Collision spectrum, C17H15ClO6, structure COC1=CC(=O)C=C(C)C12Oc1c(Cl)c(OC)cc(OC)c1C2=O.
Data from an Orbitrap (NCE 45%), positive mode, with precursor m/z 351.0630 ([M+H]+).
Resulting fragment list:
strong, 30-100%: 321.017. medium, 5-30%: 272.068 / 274.040 / 276.019 / 291.042 / 293.022 / 302.035 / 307.037 / 308.045 / 319.037 / 336.040. weak, 0-5%: 265.027 / 277.027 / 289.027 / 290.035 / 306.030.
